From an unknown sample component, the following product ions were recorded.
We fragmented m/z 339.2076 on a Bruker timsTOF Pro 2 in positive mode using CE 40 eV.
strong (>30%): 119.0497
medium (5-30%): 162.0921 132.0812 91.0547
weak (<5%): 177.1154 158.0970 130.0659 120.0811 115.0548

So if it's [M+H]+, the molecule itself is 339.2076 - 1.0073 = 338.2003 Da.
10 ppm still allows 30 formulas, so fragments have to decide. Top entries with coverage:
C18H27FN2O3 -0.7 ppm, 100%
C19H31O3P -2.2 ppm, 80%
C21H26N2O2 +2.6 ppm, 100%
C14H23FN8O +7.2 ppm, 100%
C18H30N2O2S -7.3 ppm, 100%
Result: C21H26N2O2 (+2.6 ppm, RDBE 10). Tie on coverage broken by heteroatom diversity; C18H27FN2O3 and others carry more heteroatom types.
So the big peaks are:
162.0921 C10H12NO+, loss of C11H15NO
132.0812 C9H10N+, loss of C12H17NO2
119.0497 C8H7O+, loss of C13H20N2O
91.0547 C7H7+, loss of C14H20N2O2; benzyl/tropylium
So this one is N,N-dimethyl-3-[(2-methyl-6-phenylmorpholin-4-yl)methyl]benzamide, C21H26N2O2, with SMILES CC1CN(Cc2cccc(C(=O)N(C)C)c2)CC(c2ccccc2)O1.
